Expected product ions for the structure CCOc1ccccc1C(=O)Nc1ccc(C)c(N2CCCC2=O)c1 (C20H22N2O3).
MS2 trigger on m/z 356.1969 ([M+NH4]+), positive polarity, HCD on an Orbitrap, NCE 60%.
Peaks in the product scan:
```text
{"mz": 55.0175, "int": 6} "C3H3O+"
{"mz": 91.0538, "int": 6} "C7H7+"
{"mz": 93.0695, "int": 14} "C7H9+"
{"mz": 95.0489, "int": 2} "C6H7O+"
{"mz": 103.0537, "int": 6} "C8H7+"
{"mz": 121.0280, "int": 43} "C7H5O2+"
{"mz": 121.0643, "int": 100} "C8H9O+"
{"mz": 131.0487, "int": 18} "C9H7O+"
{"mz": 149.0592, "int": 22} "C9H9O2+"
{"mz": 191.1173, "int": 6} "C11H15N2O+"
```
